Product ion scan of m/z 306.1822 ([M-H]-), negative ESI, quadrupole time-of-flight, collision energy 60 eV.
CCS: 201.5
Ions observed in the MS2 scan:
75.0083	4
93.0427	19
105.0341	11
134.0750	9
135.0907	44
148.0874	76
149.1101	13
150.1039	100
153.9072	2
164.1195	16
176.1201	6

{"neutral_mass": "307.1896", "fragments": "176.1201 C10H14N3-, 164.1195 C9H14N3-, 150.1039 C8H12N3-, 149.1101 C9H13N2-, 148.0874 C8H10N3-, 105.0341 C7H5O-", "formula": "C16H25N3O3", "groups": "carboxylic acid; methoxy; aniline nitrogen; piperidine; pyrimidine", "smiles": "c1(C(C)(C)C)cc(N2CCCC(COC)(C(=O)O)C2)ncn1", "name": "1-(6-tert-butylpyrimidin-4-yl)-3-(methoxymethyl)piperidine-3-carboxylic acid"}
